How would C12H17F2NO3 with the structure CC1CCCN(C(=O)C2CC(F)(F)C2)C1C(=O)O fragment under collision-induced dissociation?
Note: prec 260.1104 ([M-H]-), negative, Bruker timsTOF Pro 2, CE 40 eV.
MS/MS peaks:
mz: [176.108,174.092,142.088,148.077,194.098,134.061,196.115,160.077,120.045,108.045,148.114,133.053,124.077,149.097,79.019]
i: [1.00,0.44,0.38,0.26,0.12,0.12,0.06,0.05,0.04,0.04,0.04,0.03,0.03,0.03,0.03]
